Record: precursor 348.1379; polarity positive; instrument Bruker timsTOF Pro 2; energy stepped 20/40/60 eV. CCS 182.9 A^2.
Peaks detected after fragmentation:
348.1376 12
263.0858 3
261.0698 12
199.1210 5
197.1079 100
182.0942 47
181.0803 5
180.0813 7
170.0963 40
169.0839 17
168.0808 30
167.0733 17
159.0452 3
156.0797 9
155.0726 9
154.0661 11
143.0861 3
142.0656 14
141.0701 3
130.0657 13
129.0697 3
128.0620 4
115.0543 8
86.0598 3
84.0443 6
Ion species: [M+H]+. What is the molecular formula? C17H21N3O3S. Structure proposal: c12ccccc1[nH]cc2C1=CCN(S(=O)(=O)N2CCOCC2)CC1.
